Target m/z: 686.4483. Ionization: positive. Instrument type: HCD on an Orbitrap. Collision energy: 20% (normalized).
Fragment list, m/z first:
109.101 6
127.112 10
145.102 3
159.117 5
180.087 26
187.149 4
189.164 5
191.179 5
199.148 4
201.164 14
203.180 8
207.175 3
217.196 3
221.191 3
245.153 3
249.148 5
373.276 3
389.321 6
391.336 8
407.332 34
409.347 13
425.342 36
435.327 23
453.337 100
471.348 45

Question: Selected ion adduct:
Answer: [M+NH4]+
Question: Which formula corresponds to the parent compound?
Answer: C36H60O11
Question: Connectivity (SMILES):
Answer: CC(CCC(O)C(C)(C)O)C1CCC2(C)C3CCC4C(C)(C(=O)OC5OC(CO)C(O)C(O)C5O)C(O)CC(O)C45CC35CCC12C
